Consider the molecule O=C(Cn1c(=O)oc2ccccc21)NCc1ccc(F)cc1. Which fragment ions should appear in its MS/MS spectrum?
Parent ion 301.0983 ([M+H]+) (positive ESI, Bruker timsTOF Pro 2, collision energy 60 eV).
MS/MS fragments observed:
STRONG: 109.044 [C7H6F+]. MEDIUM: 183.059,194.054,170.055,165.068,89.038 [C7H5+],211.083,83.028,147.041,183.064,163.053,167.077 [C9H10FNO+].
CCS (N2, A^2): 160.4
